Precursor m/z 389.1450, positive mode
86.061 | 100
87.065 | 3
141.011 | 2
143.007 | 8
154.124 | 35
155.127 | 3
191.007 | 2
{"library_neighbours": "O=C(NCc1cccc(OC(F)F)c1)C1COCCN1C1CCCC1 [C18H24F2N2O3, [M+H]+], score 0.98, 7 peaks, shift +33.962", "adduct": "[M+H]+", "neutral_mass": "388.1365", "formula": "C18H23ClF2N2O3", "groups": "amide, tertiary amine, benzene ring, morpholine, aryl chloride", "smiles": "O=C(NCc1cc(Cl)ccc1OC(F)F)C1COCCN1C1CCCC1", "name": "N-{[5-chloro-2-(difluoromethoxy)phenyl]methyl}-4-cyclopentylmorpholine-3-carboxamide", "instrument": "Bruker timsTOF Pro 2", "collision_energy": "60 eV", "ccs": "186.4"}
